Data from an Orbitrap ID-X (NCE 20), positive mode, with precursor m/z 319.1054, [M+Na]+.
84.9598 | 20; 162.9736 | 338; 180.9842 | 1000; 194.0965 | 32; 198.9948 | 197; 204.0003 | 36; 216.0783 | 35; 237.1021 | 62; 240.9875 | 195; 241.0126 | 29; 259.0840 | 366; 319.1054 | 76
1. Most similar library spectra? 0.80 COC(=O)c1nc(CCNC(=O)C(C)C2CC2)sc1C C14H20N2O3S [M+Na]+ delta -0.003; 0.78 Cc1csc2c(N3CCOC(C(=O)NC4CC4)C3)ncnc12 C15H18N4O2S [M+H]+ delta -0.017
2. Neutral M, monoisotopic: 296.1161
3. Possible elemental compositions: C17H16N2O3 (+0.3 ppm), C11H22Cl2N4O (-3.0 ppm), C12H17ClN6O (+3.2 ppm); 17 CHNOPSFCl formulas within 5 ppm
4. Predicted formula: C17H16N2O3
5. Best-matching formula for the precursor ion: C17H16N2NaO3+
6. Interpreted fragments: 259.0840 C15H12N2NaO+, 237.1021 C15H13N2O+, 216.0783 C14H11NNa+, 194.0965 C14H12N+
7. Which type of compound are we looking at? Dibenzazepines
8. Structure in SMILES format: CC(=O)OC1Cc2ccccc2N(C(N)=O)c2ccccc21
9. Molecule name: Eslicarbazepine acetate
